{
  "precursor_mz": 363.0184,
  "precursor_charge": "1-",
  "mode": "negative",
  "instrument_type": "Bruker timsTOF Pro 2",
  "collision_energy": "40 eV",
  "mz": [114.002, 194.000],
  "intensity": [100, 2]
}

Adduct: [M-H]-
Neutral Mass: 364.0260
Formula: C14H12ClF3N2O2S
Smiles: Cc1csc(=O)n1CCC(=O)Nc1ccc(Cl)c(C(F)(F)F)c1
Name: N-[4-chloro-3-(trifluoromethyl)phenyl]-3-(4-methyl-2-oxo-2,3-dihydro-1,3-thiazol-3-yl)propanamide
